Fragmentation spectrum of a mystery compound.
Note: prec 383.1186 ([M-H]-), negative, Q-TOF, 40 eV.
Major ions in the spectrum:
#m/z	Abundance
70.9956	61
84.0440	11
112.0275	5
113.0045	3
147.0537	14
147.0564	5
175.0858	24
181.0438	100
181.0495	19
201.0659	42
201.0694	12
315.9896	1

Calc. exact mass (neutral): 384.1256
Which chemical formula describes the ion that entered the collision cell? C19H19N4O3S-
How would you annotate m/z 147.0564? C8H7N2O-
What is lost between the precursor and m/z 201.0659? C8H10N2OS
Anyone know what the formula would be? C19H20N4O3S
What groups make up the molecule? amide; lactam; benzene ring; thiazole
Which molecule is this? 2-[2-(2-oxopyrrolidin-1-yl)-1,3-thiazol-4-yl]-N-[3-(2-oxopyrrolidin-1-yl)phenyl]acetamide
Please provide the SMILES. c1(N2CCCC2=O)nc(CC(=O)Nc2cccc(N3CCCC3=O)c2)cs1
